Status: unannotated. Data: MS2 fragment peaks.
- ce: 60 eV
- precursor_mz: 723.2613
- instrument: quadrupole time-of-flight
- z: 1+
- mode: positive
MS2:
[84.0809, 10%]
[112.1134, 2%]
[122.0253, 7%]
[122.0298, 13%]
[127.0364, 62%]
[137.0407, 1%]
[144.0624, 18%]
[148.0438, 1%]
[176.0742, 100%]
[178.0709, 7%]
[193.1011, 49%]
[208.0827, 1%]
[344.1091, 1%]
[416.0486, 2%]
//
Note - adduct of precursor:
[2M+H]+
Q: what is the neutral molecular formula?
C15H21F2N3O3S
Structure, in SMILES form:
CCS(=O)(=O)N1CCC(NC(=O)NCc2ccc(F)cc2F)CC1
